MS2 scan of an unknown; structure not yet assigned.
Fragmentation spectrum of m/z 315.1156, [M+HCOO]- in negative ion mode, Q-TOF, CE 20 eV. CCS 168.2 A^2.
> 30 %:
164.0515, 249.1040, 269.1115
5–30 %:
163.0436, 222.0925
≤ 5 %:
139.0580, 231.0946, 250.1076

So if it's [M+HCOO]-, the molecule itself is 315.1156 - 44.9982 = 270.1174 Da.
Elemental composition C13H16F2N2O2 (-2.2 ppm, RDBE 6), picked from 23 formulas within 10 ppm.
Annotated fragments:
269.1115 C13H15F2N2O2-, loss of formic acid from the adduct (CH2O2)
249.1040 C13H14FN2O2-, loss of CH3FO2
222.0925 C12H13FNO2-, loss of C2H4FNO2
164.0515 C9H7FNO-, loss of C5H10FNO3
163.0436 C9H6FNO-, loss of C5H11FNO3
Hence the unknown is CC(NC(=O)C1CC(O)CN1)c1ccc(F)cc1F, corresponding to C13H16F2N2O2.
